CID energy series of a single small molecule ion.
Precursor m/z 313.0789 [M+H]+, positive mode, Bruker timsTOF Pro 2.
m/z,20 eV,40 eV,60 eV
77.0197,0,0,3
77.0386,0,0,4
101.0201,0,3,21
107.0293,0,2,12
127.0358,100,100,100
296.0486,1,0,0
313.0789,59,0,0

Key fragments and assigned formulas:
127.0358 C7H5F2+, 107.0293 C7H4F+
Molecular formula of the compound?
C17H10F2N2O2
Which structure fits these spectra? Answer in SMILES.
c12ccccc1oc1c(=O)n(Cc3ccc(F)c(F)c3)cnc12
